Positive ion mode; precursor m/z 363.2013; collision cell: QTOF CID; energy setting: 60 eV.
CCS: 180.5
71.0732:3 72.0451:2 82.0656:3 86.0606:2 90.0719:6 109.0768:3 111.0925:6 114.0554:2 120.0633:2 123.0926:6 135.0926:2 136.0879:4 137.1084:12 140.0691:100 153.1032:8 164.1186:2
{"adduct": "[M+H]+", "formula": "C16H25F3N4O2", "fragments": "140.0691 C5H9F3N+; 111.0925 C6H11N2+; 82.0656 C5H8N+", "name": "2-[methyl(2,2,2-trifluoroethyl)amino]-1-[3-(1,3,5-trimethyl-1H-pyrazol-4-yl)morpholin-4-yl]propan-1-one", "smiles": "Cc1nn(C)c(C)c1C1COCCN1C(=O)C(C)N(C)CC(F)(F)F"}
